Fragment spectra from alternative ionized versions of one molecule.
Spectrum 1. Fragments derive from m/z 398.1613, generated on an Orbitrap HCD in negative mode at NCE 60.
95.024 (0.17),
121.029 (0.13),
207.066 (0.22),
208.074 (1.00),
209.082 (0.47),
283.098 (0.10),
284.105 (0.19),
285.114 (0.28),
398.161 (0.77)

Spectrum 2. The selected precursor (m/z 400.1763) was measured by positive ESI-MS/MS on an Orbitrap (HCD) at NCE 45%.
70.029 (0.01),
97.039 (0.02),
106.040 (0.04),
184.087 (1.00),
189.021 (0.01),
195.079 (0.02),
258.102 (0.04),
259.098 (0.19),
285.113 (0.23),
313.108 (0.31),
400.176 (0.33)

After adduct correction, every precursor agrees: 399.1686 from 398.1613 as [M-H]-, 399.1690 from 400.1763 as [M+H]+.
Q: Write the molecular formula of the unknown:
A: C23H21N5O2
Q: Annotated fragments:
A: from the [M-H]- precursor, 285.114 C18H13N4-; 283.098 C18H11N4-; 209.082 C12H9N4-; 208.074 C12H8N4-; 207.066 C12H7N4-
Q: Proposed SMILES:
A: O=C(c1cccc(Nc2c(-c3ccccc3)nc3cnccn23)c1)N1CCOCC1
Q: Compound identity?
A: N-[3-(MORPHOLINE-4-CARBONYL)PHENYL]-2-PHENYLIMIDAZO[1,2-A]PYRAZIN-3-AMINE
